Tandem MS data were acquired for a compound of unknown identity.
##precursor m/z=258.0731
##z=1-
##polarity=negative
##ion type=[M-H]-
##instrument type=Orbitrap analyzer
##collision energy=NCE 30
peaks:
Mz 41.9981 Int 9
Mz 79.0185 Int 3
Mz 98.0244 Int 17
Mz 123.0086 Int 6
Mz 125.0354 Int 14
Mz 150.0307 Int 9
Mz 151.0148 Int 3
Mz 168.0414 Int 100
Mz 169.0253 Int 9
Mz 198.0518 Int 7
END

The [M-H]- assignment implies a neutral mass of 258.0731 + 1.0073 = 259.0804 Da.
13 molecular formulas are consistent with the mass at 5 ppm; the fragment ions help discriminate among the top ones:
C9H13N3O6 -0.2 ppm, 100%
C7H15F2N3O3S +0.6 ppm, 24%
C8H19FNO3PS -1.4 ppm, 82%
C9H19ClFNO2S -2.0 ppm, 17%
C11H18NO2PS +3.0 ppm, 20%
The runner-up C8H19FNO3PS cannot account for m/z 125.0354, which C9H13N3O6 explains as C5H5N2O2-.
Most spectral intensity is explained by C9H13N3O6; it sits at -0.2 ppm with RDBE 5.
Main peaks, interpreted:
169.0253 C6H5N2O4-, loss of C3H7NO2
168.0414 C6H6N3O3-, loss of C3H6O3
150.0307 C6H4N3O2-, loss of C3H8O4
125.0354 C5H5N2O2-, loss of C4H7NO4
41.9981 CNO-, loss of C8H12N2O5; cyanate
Annotation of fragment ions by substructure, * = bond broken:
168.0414 *C(O)C(*)c1[nH]nc(C(N)=O)c1O
Ontology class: Nucleoside and nucleotide analogues / 3-ribofuranosylpyrazoles
Has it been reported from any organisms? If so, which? Streptomyces candidus, Streptomyces sparsogenes
Spectrum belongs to Pyrazofurin (C9H13N3O6); structure given as NC(=O)c1n[nH]c(C2OC(CO)C(O)C2O)c1O.
